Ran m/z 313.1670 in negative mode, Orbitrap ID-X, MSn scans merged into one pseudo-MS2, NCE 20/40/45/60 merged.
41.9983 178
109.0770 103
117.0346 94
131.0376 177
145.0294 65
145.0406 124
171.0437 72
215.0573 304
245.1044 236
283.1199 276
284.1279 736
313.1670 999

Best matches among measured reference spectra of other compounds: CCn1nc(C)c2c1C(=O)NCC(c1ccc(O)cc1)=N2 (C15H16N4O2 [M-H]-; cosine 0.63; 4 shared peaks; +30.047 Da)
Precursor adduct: [M-H]-
Give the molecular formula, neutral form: C17H22N4O2
Proposed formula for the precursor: C17H21N4O2-
Fragment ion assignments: 284.1279 C15H16N4O2-; 283.1199 C15H15N4O2-; 215.0573 C10H7N4O2-
Hallmark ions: 41.9983 = cyanate
Structure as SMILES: CCOc1ccc(Cc2n[nH]c(NC3CCCC3)nc2=O)cc1
